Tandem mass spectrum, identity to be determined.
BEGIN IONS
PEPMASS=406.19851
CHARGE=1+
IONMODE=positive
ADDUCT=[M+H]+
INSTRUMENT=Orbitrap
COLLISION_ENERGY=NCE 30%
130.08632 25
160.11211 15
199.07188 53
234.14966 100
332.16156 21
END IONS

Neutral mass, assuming [M+H]+: 406.19851 - 1.0073 = 405.1912 Da.
Accurate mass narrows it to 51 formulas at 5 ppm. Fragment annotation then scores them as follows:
C13H27N9O4S +1.4 ppm, 100%
C20H33ClFNO2S +1.9 ppm, 100%
C20H27N3O6 +3.1 ppm, 100%
C18H29F2N3O3S +3.6 ppm, 100%
Tied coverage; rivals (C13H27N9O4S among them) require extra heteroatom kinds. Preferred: C20H27N3O6, +3.1 ppm, RDBE 9.
Reading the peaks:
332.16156 C17H22N3O4+, loss of C3H6O2
234.14966 C14H20NO2+, loss of C6H8N2O4
199.07188 C8H11N2O4+, loss of C12H17NO2
160.11211 C11H14N+, loss of C9H14N2O6
130.08632 C6H12NO2+, loss of C14H16N2O4
Portions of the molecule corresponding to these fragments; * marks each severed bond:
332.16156 *C(CCc1ccccc1)NC(C)C(=O)N1C(=O)N(C)CC1C(=O)O
234.14966 *C(C)NC(CCc1ccccc1)C(=O)OCC
199.07188 *C(C)C(=O)N1C(=O)N(C)CC1C(=O)O
160.11211 *C(C)NC(*)CCc1ccccc1
State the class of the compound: Organic acids and derivatives > Carboxylic acids and derivatives > Amino acids, peptides, and analogues
Identified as imidapril (C20H27N3O6); SMILES: CCOC(=O)C(CCc1ccccc1)NC(C)C(=O)N1C(=O)N(C)CC1C(=O)O
